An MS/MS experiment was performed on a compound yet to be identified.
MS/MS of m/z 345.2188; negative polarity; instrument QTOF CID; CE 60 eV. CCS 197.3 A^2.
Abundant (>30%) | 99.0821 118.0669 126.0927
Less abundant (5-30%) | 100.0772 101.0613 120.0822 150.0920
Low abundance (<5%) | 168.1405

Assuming [M-H]-, subtracting the adduct gives 345.2188 + 1.0073 = 346.2261 Da for the neutral.
We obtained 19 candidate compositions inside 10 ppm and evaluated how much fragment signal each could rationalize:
C20H30N2O3 +1.3 ppm, 100%
C14H31N6O2P +4.2 ppm, 100%
C13H27FN8O2 +5.7 ppm, 100%
Coverage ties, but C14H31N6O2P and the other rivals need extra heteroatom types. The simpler C20H30N2O3 is right (+1.3 ppm; RDBE 7).
Breaking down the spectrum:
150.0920 C9H12NO-, loss of C11H17NO2
126.0927 C7H12NO-, loss of C13H17NO2
120.0822 C8H10N-, loss of C12H19NO3
118.0669 C8H8N-, loss of C12H21NO3
100.0772 C5H10NO-, loss of C15H19NO2
99.0821 C6H11O-, loss of C14H18N2O2
Substructures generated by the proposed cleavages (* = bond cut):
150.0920 *Nc1cccc(C(C)OC)c1
120.0822 *Nc1cccc(C(*)C)c1
118.0669 *Nc1cccc(C(*)C)c1
100.0772 *N(*)C(=O)C(C)(C)C
Conclusion: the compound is COC(C)c1cccc(NC(=O)C2CCCN(C(=O)C(C)(C)C)C2)c1, formula C20H30N2O3.
Alternative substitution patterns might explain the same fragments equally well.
